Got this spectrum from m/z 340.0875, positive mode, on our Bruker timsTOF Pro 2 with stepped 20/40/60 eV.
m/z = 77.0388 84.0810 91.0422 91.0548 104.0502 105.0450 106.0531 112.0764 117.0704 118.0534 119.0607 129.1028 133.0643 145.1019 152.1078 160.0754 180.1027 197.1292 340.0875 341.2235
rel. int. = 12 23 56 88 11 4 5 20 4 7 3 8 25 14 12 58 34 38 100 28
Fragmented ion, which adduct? [M+H]+. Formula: C16H13N5O2S. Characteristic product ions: 77.0388 = phenyl. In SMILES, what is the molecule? Cc1cc(C#N)ccc1S(=O)(=O)Nc1ncn(-c2ccccc2)n1.
